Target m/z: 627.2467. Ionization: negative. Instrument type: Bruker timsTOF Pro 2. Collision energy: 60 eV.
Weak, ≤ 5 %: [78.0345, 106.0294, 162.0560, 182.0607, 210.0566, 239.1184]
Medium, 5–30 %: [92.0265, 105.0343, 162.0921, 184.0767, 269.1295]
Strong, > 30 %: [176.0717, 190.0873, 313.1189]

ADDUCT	[2M-H]-
NEUTRAL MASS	314.1267
PRECURSOR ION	C34H35N4O8-
FRAGMENTS	313.1189 C17H17N2O4-, 269.1295 C16H17N2O2-, 190.0873 C11H12NO2-, 184.0767 C12H10NO-, 176.0717 C10H10NO2-, 162.0921 C10H12NO-, 105.0343 C7H5O-, 78.0345 C5H4N-
FORMULA	C17H18N2O4
RDBE	10
GROUPS	carboxylic acid, amide, benzene ring, pyridine
SMILES	CCC(NC(=O)c1cccc(OCc2cccnc2)c1)C(=O)O
